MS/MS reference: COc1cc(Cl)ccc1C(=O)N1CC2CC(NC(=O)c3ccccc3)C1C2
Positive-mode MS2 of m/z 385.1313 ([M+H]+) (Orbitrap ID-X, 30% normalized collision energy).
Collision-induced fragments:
385.131/75 [C21H22ClN2O3+] 264.078/221 [C14H15ClNO2+] 243.113/87 [C14H15N2O2+] 198.031/105 [C9H9ClNO2+] 186.031/102 [C8H9ClNO2+] 169.005/1000 [C8H6ClO2+] 122.060/22 [C7H8NO+] 105.033/37 [C7H5O+]
